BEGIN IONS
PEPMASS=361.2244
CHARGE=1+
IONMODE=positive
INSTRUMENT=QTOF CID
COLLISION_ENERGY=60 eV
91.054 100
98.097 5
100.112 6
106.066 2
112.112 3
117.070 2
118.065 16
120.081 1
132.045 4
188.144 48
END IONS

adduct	[M+H]+
formula	C19H28N4O3
smiles	CCNC(=O)NC(=O)CNC(C(=O)N1CCC(C)CC1)c1ccccc1
